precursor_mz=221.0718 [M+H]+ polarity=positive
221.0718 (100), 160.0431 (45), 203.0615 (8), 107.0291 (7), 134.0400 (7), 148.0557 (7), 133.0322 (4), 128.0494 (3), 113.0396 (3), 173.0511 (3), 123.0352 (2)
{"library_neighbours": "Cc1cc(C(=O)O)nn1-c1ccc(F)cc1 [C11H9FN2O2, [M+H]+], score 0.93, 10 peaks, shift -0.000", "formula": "C11H9FN2O2", "neutral_losses": "H2O (water) to 203.0615", "smiles": "Cc1cc(C(=O)O)nn1-c1cccc(F)c1", "name": "1-(3-fluorophenyl)-5-methyl-1H-pyrazole-3-carboxylic acid", "instrument": "Orbitrap ID-X", "collision_energy": "merged NCE 20/60"}
